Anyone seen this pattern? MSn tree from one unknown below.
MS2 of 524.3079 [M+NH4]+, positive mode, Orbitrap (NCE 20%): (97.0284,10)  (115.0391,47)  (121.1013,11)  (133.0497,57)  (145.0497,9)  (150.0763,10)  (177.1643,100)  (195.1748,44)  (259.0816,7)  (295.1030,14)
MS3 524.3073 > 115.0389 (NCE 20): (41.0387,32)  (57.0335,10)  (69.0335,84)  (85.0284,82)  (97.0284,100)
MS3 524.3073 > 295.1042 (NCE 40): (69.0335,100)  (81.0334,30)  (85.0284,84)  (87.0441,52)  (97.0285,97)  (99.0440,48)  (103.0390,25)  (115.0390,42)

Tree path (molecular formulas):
C24H46NO11+ -(C19H39NO8)-> C5H7O3+
C24H46NO11+ -(C13H27NO2)-> C11H19O9+
Q: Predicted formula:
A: C24H42O11
Q: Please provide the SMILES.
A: CC(O)C=CC1C(C)CC(OC2OC(COC3OCC(O)(CO)C3O)C(O)C(O)C2O)CC1(C)C
